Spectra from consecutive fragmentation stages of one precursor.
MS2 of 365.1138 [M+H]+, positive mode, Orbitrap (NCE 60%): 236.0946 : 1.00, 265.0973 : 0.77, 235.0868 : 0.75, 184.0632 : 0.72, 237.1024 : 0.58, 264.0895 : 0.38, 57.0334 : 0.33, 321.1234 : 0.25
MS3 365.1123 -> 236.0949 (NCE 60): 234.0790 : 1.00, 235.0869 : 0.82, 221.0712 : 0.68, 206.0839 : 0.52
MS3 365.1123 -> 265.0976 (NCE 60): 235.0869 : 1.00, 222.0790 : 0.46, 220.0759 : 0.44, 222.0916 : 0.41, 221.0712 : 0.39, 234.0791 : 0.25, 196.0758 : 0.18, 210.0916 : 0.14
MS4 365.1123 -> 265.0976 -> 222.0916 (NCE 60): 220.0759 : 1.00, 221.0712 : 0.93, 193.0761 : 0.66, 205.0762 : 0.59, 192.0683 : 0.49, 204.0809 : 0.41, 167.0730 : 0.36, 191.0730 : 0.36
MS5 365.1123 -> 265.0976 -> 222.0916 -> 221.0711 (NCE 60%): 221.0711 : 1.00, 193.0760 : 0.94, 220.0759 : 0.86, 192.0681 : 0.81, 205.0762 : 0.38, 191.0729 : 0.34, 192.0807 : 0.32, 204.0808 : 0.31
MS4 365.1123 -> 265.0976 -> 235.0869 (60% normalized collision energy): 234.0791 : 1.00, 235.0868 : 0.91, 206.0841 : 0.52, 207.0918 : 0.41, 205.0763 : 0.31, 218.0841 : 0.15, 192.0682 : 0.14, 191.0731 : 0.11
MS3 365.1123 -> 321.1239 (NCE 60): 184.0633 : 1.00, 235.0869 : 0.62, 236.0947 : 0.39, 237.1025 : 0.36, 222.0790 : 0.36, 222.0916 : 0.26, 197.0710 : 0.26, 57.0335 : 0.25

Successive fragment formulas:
C20H17N2O5+ -(C5H5O4)-> C15H12N2O+
C20H17N2O5+ -(C4H4O3)-> C16H13N2O2+ -(CHNO)-> C15H12NO+
C20H17N2O5+ -(C4H4O3)-> C16H13N2O2+ -(CH2O)-> C15H11N2O+
C20H17N2O5+ -(CO2)-> C19H17N2O3+
FORMULA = C20H16N2O5
CLASS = Alkaloids and derivatives > Camptothecins
SMILES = c12nc3cccc(O)c3cc1Cn1c-2cc2c(c1=O)COC(=O)C2(O)CC
NAME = 10-Hydroxycamptothecin
